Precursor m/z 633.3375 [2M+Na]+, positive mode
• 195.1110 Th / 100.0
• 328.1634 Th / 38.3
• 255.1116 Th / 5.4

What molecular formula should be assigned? C16H23N3O3. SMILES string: CNC(=O)CC1(O)CCCN(C(=O)c2[nH]ccc2C2CC2)C1. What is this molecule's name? 2-[1-(3-cyclopropyl-1H-pyrrole-2-carbonyl)-3-hydroxypiperidin-3-yl]-N-methylacetamide. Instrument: Bruker timsTOF Pro 2. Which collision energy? 60 eV. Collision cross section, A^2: 242.0.
